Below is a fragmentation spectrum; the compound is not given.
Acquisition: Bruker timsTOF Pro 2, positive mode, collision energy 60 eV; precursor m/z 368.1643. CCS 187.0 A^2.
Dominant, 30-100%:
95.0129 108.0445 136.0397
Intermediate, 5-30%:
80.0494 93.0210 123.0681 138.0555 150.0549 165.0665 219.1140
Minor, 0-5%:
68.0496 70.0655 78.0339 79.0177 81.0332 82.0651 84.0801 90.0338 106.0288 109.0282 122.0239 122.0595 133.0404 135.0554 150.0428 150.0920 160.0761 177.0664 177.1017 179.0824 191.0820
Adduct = [M+H]+
Formula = C17H25N3O4S
Smiles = COc1ccc(C(=O)N2CCCC(S(=O)(=O)NC3CCCC3)C2)cn1
